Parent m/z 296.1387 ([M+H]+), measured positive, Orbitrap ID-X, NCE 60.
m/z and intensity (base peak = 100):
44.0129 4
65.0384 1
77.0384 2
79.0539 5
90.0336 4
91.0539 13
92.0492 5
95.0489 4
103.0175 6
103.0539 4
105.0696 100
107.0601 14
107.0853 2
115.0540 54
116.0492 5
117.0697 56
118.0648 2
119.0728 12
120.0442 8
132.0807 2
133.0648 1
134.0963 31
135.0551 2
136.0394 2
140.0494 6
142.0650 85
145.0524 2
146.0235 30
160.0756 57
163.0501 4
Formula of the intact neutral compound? C17H17N3O2. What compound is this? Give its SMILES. NC(=O)c1ccc(NC(=O)N2CCc3ccccc3C2)cc1.
